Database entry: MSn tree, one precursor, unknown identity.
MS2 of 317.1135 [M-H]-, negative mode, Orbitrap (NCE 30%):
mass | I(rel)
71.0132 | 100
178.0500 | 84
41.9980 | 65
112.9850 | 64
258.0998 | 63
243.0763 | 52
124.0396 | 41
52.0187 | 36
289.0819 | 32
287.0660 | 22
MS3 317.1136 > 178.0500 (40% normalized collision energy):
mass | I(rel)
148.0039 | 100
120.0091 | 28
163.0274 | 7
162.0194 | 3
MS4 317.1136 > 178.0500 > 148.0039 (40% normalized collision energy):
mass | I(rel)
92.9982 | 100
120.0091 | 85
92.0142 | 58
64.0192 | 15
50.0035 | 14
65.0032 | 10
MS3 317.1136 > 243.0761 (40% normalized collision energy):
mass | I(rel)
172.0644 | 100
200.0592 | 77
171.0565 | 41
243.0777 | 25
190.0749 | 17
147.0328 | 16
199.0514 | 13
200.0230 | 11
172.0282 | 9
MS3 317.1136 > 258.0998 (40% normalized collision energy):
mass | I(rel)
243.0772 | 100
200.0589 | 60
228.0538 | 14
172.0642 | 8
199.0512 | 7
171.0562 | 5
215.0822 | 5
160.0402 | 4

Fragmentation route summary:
C16H17N2O5- -(C7H9NO2)-> C9H8NO3- -(C2H6)-> C7H2NO3-
C16H17N2O5- -(C3H6O2)-> C13H11N2O3-
C16H17N2O5- -(C2H3O2)-> C14H14N2O3-
Formula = C16H18N2O5
Smiles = COc1cc(C(=O)Nc2onc3c2CCC3)cc(OC)c1OC
